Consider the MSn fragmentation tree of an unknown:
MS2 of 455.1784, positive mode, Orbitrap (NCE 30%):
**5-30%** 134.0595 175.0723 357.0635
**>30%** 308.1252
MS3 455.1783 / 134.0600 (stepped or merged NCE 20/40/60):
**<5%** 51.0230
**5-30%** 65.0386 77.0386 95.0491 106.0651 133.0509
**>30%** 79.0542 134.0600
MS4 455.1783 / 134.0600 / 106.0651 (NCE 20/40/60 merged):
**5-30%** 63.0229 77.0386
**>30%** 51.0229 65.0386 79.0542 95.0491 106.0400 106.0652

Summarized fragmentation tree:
C20H23N8O5+, minus C12H15N7O4 gives C8H8NO+, minus CO gives C7H8N+
1. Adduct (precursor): [M+H]+
2. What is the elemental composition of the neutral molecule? C20H22N8O5
3. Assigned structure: CN(Cc1cnc2nc(N)nc(N)c2n1)c1ccc(C(=O)NC(CCC(=O)O)C(=O)O)cc1
4. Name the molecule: methotrexate
